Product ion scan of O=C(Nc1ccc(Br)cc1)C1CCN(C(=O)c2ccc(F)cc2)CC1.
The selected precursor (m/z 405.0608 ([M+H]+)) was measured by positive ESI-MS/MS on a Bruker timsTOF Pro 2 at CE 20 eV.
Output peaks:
S (30-100%) at m/z 405.0615 [C19H19BrFN2O2+] 234.0933 [C13H13FNO2+] 206.0988 [C12H13FNO+] 123.0249 [C7H4FO+].
W (0-5%) at m/z 221.9923.
Collision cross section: 191.9
